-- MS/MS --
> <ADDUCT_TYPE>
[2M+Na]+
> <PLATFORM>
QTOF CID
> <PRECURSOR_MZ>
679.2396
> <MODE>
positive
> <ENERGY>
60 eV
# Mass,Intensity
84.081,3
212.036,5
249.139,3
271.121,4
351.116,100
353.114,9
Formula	C15H21FN2O3S
Smiles	Cc1ccc(CNC(=O)NCC2(CS(C)(=O)=O)CC2)cc1F
